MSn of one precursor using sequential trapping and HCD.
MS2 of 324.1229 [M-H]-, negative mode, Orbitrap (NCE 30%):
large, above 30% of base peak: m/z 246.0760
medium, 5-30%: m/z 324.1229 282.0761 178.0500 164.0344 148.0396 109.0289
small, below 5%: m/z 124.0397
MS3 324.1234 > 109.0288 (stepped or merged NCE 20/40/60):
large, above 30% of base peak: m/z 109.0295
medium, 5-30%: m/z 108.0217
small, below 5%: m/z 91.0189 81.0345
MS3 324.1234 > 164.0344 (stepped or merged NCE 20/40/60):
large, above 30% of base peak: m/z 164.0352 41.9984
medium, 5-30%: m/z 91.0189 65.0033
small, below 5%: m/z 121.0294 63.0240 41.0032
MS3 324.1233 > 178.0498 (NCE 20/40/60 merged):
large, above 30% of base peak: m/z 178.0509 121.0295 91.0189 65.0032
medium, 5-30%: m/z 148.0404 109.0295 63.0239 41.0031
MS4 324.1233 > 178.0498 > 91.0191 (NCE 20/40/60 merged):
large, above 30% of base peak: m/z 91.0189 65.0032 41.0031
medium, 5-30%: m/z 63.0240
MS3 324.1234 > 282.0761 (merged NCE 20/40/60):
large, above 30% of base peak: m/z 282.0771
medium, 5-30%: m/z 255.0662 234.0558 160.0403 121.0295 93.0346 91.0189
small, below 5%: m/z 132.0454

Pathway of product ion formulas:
C19H18NO4- -(C13H13NO2)-> C6H5O2-
C19H18NO4- -(C11H12O)-> C8H6NO3-
C19H18NO4- -(C10H10O)-> C9H8NO3- -(C3H5NO2)-> C6H3O-
C19H18NO4- -(C3H6)-> C16H12NO4-
Formula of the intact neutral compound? C19H19NO4
Identify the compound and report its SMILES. O=C(NCC(O)(c1ccccc1)C1CC1)c1ccc2c(c1)OCO2
